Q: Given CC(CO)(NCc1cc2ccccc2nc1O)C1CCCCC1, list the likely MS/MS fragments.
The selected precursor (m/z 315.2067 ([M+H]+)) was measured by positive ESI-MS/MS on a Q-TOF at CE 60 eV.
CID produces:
strong (>30%): 130.065 [C9H8N+] 158.060 [C10H8NO+]
medium (5-30%): 81.070 [C6H9+] 103.054 115.054 128.050 [C9H6N+]
weak (<5%): 77.038 [C6H5+] 79.054 [C6H7+] 132.045 156.045 [C10H6NO+]
